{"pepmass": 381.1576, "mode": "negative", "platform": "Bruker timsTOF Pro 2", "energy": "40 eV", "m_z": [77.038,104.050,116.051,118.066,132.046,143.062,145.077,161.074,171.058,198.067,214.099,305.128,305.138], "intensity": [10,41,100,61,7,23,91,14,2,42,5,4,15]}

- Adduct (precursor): [M+HCOO]-
- Which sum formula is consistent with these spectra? C19H20N4O2
- Assigned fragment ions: 198.067 C11H8N3O-; 145.077 C9H9N2-; 118.066 C8H8N-; 116.051 C8H6N-; 104.050 C7H6N-
- Which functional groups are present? alcohol; urea; benzene ring; pyrazole
- Any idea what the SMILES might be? O=C(NCc1ccccc1-n1cccn1)NC(CO)c1ccccc1
